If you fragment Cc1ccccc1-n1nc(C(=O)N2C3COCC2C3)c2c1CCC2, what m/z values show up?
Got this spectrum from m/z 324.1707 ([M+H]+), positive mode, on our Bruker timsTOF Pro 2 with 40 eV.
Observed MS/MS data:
156.076  0.022
169.077  0.046 C11H9N2+
170.097  0.080
182.086  0.029 C12H10N2+
197.108  0.038 C13H13N2+
224.119  0.126 C14H14N3+
225.103  1.000 C14H13N2O+
CCS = 177.7
